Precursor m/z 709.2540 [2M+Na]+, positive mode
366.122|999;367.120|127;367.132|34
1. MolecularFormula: C21H17N3O2
2. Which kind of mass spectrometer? Bruker timsTOF Pro 2
3. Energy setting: 20 eV
4. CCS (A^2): 272.3
